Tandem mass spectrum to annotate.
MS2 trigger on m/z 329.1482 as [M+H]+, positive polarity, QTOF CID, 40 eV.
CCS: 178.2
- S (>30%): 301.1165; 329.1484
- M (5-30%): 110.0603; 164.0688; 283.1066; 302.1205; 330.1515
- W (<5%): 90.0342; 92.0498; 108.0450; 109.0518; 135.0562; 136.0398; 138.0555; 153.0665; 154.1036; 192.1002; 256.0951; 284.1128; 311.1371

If [M+H]+ is correct, the neutral compound is 329.1482 - 1.0073 = 328.1409 Da.
Of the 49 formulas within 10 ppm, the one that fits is C16H19F3N2O2 (+3.2 ppm, RDBE 7).
What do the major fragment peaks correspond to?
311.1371 C16H18F3N2O+, loss of water (H2O)
301.1165 C14H16F3N2O2+, loss of ethylene (C2H4)
283.1066 C14H14F3N2O+, loss of C2H6O
164.0688 C7H9F3N+, loss of C9H11NO2
138.0555 C7H8NO2+, loss of C9H12F3N
136.0398 C7H6NO2+, loss of C9H14F3N
110.0603 C6H8NO+, loss of C10H12F3NO
The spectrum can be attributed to 6-methyl-4-[9-(trifluoromethyl)-6-azaspiro[3.5]nonane-6-carbonyl]pyridin-2-ol, C16H19F3N2O2, Cc1cc(C(=O)N2CCC(C(F)(F)F)C3(CCC3)C2)cc(O)n1.
